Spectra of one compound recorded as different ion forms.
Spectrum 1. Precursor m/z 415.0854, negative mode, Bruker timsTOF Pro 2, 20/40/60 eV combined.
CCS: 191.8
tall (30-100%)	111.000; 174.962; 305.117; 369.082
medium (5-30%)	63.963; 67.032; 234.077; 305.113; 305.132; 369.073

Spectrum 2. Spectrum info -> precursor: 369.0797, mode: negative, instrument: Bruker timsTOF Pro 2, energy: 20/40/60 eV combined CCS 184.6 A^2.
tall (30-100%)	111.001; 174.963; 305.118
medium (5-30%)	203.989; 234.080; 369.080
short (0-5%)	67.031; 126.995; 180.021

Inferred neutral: 370.0872 from 415.0854 as [M+HCOO]-; 370.0870 from 369.0797 as [M-H]-
What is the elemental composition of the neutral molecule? C15H19ClN4O3S. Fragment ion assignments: from the [M-H]- precursor, 203.989 C7H7ClNO2S-, 174.963 C6H4ClO2S-, 111.001 C6H4Cl-, 67.031 C3H3N2-. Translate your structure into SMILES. CN(CC(=O)NCCCn1ccnc1)S(=O)(=O)c1ccc(Cl)cc1.
